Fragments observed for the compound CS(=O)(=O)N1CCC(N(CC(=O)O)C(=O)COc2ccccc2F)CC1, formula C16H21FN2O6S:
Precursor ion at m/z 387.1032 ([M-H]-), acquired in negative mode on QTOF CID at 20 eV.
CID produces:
111.026|999
151.020|20
165.035|26
275.071|192
387.105|302
Collision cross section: 185.2
